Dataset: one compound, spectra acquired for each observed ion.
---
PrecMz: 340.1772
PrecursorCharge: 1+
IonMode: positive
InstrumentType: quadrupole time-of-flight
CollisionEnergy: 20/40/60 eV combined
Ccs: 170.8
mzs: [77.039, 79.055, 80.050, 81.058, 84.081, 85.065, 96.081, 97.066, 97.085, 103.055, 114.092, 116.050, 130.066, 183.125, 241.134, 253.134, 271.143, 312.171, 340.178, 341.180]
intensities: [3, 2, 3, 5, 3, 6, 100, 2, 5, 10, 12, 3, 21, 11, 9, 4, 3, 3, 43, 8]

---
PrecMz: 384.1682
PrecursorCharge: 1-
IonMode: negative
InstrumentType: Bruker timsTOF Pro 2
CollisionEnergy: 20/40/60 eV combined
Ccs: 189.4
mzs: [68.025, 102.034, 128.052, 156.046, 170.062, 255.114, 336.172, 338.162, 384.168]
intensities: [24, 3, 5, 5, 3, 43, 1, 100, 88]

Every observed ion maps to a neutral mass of 339.1699 from 340.1772 as [M+H]+; 339.1700 from 384.1682 as [M+HCOO]-.
Formula	C18H21N5O2
Fragments	from the [M+HCOO]- precursor, 338.162 C18H20N5O2-; 255.114 C15H15N2O2-; 156.046 C10H6NO-; 128.052 C9H6N-; 68.025 C2H2N3-
Smiles	N#Cc1ccc(CCC(=O)N2CCCC(O)(Cn3ccnn3)C2)cc1
Name	4-(3-{3-hydroxy-3-[(1H-1,2,3-triazol-1-yl)methyl]piperidin-1-yl}-3-oxopropyl)benzonitrile
